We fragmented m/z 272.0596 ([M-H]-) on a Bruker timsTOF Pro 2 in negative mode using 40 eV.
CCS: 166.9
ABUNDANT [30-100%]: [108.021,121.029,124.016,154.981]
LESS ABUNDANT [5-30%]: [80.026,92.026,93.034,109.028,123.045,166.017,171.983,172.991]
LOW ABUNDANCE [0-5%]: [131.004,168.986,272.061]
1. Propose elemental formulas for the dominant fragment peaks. 154.981 C6H3O3S-; 121.029 C7H5O2-; 108.021 C6H4O2-
2. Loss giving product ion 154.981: C5H11NO2
3. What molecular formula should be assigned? C11H15NO5S
4. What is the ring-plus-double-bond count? 5
5. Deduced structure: O1CCC(NS(=O)(=O)c2c(O)cccc2OC)C1
